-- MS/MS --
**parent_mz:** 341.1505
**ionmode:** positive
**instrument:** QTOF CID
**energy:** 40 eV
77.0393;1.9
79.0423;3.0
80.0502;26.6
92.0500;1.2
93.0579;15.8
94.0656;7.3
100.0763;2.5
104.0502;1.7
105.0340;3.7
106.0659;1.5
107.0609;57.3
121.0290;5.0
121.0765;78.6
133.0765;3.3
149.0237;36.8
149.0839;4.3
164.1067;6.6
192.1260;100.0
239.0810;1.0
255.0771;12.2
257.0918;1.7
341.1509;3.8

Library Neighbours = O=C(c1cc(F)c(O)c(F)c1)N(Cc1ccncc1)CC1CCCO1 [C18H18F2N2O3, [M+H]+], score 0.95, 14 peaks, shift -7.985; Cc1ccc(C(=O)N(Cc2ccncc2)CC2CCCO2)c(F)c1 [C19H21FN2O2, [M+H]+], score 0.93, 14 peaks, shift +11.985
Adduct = [M+H]+
Candidate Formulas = C16H27ClF2OS (-2.0 ppm), C19H20N2O4 (+2.7 ppm), C12H25FN4O2S2 (+8.6 ppm); 63 CHNOPSFCl formulas within 10 ppm
Formula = C19H20N2O4
Precursor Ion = C19H21N2O4+
Fragments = 255.0771 C14H11N2O3+, 192.1260 C11H16N2O+, 149.0237 C8H5O3+, 121.0765 C7H9N2+, 107.0609 C6H7N2+, 94.0656 C6H8N+, 93.0579 C6H7N+, 80.0502 C5H6N+
Smiles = O=C(O)c1ccc(C(=O)N(Cc2ccncc2)CC2CCCO2)cc1
